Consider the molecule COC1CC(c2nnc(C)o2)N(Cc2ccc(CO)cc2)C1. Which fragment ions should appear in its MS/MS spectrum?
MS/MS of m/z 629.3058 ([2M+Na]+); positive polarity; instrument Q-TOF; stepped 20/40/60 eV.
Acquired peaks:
- big peaks: 326.148
- mid-size peaks: 220.134
- small peaks: 121.066, 242.116
Ion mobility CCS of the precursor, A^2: 232.9
